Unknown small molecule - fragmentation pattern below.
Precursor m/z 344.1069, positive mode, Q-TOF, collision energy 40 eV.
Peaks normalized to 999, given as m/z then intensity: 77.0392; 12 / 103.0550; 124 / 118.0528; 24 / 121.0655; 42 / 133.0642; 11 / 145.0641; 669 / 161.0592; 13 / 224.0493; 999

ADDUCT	[M+H]+
FORMULA	C17H17N3O3S
SMILES	CS(=O)(=O)c1ccc2ncnc(NC(CO)c3ccccc3)c2c1
NAME	2-[(6-methanesulfonylquinazolin-4-yl)amino]-2-phenylethan-1-ol
